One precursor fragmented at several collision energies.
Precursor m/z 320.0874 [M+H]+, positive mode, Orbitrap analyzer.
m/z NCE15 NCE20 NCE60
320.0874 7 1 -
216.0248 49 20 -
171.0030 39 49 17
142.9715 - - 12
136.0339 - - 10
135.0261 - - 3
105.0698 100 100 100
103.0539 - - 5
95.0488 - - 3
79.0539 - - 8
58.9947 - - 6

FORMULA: C17H18ClNOS
SMILES: CC(Sc1ccc(Cl)cc1)C(=O)NC(C)c1ccccc1
